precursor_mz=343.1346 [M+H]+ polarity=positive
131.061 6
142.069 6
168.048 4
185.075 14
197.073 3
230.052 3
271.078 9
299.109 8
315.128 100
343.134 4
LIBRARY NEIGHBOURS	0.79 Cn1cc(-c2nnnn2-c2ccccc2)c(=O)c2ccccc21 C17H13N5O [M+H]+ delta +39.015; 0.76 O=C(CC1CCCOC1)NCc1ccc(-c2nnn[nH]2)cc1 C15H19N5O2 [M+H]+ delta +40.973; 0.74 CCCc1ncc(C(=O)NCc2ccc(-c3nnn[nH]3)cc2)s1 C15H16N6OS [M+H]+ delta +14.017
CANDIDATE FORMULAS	C8H20ClFN10S (+2.2 ppm), C16H18N6OS (+3.0 ppm), C18H24F2S2 (-4.2 ppm), C15H28ClFOS2 (+5.6 ppm); 73 CHNOPSFCl formulas within 10 ppm
FORMULA	C16H18N6OS
FRAGMENTS	299.109 C14H15N6S+, 271.078 C12H11N6S+, 185.075 C8H13N2OS+, 168.048 C8H10NOS+, 142.069 C7H12NS+
GROUPS	amide, benzene ring, thiazole
NAME	4-methyl-2-propyl-N-{[4-(1H-1,2,3,4-tetrazol-5-yl)phenyl]methyl}-1,3-thiazole-5-carboxamide
SMILES	CCCc1nc(C)c(C(=O)NCc2ccc(-c3nnn[nH]3)cc2)s1
INSTRUMENT	Bruker timsTOF Pro 2
COLLISION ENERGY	20 eV
